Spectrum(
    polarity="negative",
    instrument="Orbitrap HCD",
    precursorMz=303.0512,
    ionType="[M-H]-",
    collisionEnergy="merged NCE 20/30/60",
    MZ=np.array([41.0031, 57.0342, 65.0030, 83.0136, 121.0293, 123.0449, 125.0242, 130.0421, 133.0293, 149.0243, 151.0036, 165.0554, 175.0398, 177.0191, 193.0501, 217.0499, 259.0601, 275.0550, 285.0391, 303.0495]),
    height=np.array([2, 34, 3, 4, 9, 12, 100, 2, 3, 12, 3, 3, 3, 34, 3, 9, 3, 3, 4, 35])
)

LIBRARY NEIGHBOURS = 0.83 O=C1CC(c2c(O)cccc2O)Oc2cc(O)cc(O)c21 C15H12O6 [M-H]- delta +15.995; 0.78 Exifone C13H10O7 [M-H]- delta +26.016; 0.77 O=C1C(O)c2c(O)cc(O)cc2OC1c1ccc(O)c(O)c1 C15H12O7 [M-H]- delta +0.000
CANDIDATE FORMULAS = C15H12O7 (+0.6 ppm), C12H13FO8 (-3.2 ppm), C8H18ClFN4OS2 (-3.2 ppm), C16H8N4O3 (-3.8 ppm), C9H13F4N2O3P (-5.0 ppm); 35 CHNOPSFCl formulas within 5 ppm
FORMULA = C15H12O7
RDBE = 10
CLASS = Flavonoids / Flavans
NP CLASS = Shikimates and Phenylpropanoids; Flavonoids
SMILES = O=C1c2c(O)cc(O)cc2OC(c2c(O)cccc2O)C1O
MAIN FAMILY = Lamiaceae
